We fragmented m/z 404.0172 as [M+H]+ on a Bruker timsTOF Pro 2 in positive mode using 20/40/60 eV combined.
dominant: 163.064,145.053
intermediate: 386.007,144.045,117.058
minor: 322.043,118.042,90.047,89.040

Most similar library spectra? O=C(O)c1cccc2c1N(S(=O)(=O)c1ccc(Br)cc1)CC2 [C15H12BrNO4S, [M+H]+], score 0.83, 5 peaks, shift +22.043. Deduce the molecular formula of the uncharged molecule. C16H12ClF2NO5S. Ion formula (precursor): C16H13ClF2NO5S+. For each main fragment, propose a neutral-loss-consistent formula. 386.007 C16H11ClF2NO4S+. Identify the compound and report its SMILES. O=C(O)c1cccc2c1N(S(=O)(=O)c1ccc(OC(F)F)c(Cl)c1)CC2. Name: 1-[3-chloro-4-(difluoromethoxy)benzenesulfonyl]-2,3-dihydro-1H-indole-7-carboxylic acid.
